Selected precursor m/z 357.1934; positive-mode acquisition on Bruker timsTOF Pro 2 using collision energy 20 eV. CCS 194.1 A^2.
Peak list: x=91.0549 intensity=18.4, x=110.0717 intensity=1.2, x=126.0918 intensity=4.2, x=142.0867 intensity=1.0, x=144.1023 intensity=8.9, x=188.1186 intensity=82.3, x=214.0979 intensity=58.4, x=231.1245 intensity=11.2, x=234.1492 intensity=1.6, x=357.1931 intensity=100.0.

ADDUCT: [M+H]+
NEUTRAL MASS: 356.1848
PRECURSOR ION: C19H25N4O3+
FORMULA: C19H24N4O3
RDBE: 10
SMILES: Cc1cc(NC(=O)NC2CCC(C(=O)O)CC2)n(Cc2ccccc2)n1
